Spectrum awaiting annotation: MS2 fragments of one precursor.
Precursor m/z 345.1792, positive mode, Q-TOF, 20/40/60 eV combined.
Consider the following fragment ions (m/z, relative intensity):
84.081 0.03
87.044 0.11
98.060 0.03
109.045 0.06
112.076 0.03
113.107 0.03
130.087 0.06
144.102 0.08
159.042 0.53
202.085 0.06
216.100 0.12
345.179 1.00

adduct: [M+H]+
formula: C17H23F3N2O2
smiles: O=C(O)CCCN1CCCN(Cc2ccc(C(F)(F)F)cc2)CC1
